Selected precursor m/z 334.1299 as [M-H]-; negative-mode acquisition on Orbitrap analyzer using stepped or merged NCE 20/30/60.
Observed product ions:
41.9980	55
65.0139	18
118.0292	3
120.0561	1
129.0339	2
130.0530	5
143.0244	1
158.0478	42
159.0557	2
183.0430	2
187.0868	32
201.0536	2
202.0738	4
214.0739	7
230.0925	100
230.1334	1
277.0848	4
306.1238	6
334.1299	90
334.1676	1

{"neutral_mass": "335.1382", "candidate_formulas": "C8H23F2N7OS2 (-0.5 ppm), C15H21ClF3N3 (-1.3 ppm), C18H17N5O2 (-3.1 ppm); 26 CHNOPSFCl formulas within 5 ppm", "formula": "C18H17N5O2", "groups": "amide, benzene ring, pyridine, pyrazole", "smiles": "c1cncc(C=NNC(=O)c2cc(-c3cccc(OCC)c3)n[nH]2)c1"}
